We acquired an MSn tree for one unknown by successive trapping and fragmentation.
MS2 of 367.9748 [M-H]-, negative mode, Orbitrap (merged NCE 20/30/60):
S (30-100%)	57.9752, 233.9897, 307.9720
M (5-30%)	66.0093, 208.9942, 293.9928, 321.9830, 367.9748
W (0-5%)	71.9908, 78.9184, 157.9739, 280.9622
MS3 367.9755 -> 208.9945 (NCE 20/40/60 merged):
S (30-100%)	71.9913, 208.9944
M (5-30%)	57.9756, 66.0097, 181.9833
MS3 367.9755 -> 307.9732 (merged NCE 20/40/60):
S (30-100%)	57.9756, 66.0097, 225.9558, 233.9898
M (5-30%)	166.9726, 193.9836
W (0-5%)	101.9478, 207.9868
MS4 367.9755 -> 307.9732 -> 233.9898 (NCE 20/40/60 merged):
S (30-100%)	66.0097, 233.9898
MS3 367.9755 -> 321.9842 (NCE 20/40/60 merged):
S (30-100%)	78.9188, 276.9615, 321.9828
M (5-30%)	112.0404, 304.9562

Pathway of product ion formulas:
C14H11ClN3OS3- -(C5H5NOS2)-> C9H6ClN2S-
C14H11ClN3OS3- -(C2H4S)-> C12H7ClN3OS2-
Q: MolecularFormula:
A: C14H12ClN3OS3
Q: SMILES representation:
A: O=C(CSC1=NCCS1)Nc1nc(-c2ccc(Cl)cc2)cs1
Q: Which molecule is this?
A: N-[4-(4-chlorophenyl)-1,3-thiazol-2-yl]-2-(4,5-dihydro-1,3-thiazol-2-ylsulfanyl)acetamide
